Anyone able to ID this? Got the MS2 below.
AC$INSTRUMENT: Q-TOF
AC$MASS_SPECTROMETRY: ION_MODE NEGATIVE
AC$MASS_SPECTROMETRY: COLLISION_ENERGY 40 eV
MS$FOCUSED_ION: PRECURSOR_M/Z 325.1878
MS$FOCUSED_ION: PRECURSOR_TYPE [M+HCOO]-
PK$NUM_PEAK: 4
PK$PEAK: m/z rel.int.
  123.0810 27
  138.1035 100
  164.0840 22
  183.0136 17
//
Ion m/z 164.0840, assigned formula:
C8H10N3O-
Which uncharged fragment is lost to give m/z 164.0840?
C7H15NO3
State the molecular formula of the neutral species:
C14H24N4O2
Structural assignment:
CC(C)c1nn(C)cc1NC(=O)NC1CC(CCO)C1
